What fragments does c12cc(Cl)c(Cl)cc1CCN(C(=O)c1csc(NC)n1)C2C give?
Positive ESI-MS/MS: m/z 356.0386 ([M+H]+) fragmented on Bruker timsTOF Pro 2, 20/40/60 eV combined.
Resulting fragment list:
356.039 61% [C15H16Cl2N3OS+]
199.009 3%
164.039 3% [C10H9Cl+]
141.012 100% [C5H5N2OS+]
129.070 4% [C10H9+]
113.017 11% [C4H5N2S+]
83.991 5% [C3H2NS+]
